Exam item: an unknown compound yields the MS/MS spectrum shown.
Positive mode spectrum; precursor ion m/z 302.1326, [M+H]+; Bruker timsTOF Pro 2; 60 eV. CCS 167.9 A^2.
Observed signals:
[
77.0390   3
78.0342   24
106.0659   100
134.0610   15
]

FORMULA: C16H19N3OS
SMILES: C1(c2nccs2)CCCCN1C(=O)CCc1ccccn1
NAME: 3-(pyridin-2-yl)-1-[2-(1,3-thiazol-2-yl)piperidin-1-yl]propan-1-one
